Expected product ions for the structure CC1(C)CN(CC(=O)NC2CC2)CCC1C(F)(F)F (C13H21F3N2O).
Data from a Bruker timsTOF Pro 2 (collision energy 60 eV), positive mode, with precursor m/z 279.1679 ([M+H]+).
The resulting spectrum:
91.055 : 17.9% <C7H7+>
97.045 : 22.6%
103.036 : 27.3% <C5H5F2+>
105.070 : 16.6% <C8H9+>
109.045 : 38.4%
111.061 : 38.7%
123.061 : 17.5%
125.076 : 21.3% <C8H10F+>
154.103 : 21.7% <C9H13FN+>
166.084 : 28.0% <C7H11F3N+>
174.109 : 16.9% <C9H14F2N+>
194.116 : 100.0% <C9H15F3N+>
